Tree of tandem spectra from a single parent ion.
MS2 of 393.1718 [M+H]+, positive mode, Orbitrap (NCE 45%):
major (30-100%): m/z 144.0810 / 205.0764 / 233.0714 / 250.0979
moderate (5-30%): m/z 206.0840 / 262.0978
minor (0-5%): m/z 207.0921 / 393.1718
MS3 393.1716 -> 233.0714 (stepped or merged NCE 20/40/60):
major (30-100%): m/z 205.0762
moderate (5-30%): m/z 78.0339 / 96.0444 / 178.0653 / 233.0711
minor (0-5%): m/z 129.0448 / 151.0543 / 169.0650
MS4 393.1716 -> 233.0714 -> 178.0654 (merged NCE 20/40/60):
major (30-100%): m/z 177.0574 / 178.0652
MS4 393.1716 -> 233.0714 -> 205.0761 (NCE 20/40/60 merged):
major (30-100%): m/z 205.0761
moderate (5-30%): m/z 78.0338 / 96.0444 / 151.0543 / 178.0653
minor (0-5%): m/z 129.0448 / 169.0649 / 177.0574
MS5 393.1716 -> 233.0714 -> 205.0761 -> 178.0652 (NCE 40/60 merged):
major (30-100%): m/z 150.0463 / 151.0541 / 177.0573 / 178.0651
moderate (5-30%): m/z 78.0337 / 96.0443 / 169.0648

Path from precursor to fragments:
C25H21N4O+ -(C10H12N2)-> C15H9N2O+ -(C2HNO)-> C13H8N+
C25H21N4O+ -(C10H12N2)-> C15H9N2O+ -(CO)-> C14H9N2+ -(CHN)-> C13H8N+
Formula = C25H20N4O
Class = Quinoline carboxamides
Smiles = O=C(NCCc1c[nH]c2ccccc12)c1cc(-c2ccccn2)nc2ccccc12
